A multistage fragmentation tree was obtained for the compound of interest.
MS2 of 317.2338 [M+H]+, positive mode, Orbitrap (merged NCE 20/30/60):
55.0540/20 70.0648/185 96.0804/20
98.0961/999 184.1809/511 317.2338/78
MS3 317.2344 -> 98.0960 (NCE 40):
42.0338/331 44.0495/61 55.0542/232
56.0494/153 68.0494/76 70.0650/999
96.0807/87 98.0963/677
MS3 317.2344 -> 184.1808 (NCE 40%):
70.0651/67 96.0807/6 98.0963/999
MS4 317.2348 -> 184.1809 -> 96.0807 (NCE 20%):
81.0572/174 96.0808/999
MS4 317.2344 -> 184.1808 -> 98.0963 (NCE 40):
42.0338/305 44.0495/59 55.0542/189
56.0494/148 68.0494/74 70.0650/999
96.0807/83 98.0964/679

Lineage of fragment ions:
C18H29N4O+ -(C12H17N3O)-> C6H12N+
C18H29N4O+ -(C8H7NO)-> C10H22N3+ -(C4H12N2)-> C6H10N+
C18H29N4O+ -(C8H7NO)-> C10H22N3+ -(C4H10N2)-> C6H12N+
{"formula": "C18H28N4O", "smiles": "CN1CCCC(N2CCN(C(=O)NCc3ccccc3)CC2)C1"}
